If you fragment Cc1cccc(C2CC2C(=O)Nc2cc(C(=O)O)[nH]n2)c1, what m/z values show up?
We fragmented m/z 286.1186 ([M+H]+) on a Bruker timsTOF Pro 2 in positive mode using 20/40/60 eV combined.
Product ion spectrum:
91.0548,18%
110.0352,15%
115.0547,23%
116.0620,16%
128.0623,4%
129.0703,7%
131.0859,33%
141.0702,23%
144.0573,25%
159.0808,19%
195.0922,4%
207.0792,9%
250.0976,9%
268.1085,100%
286.1190,13%
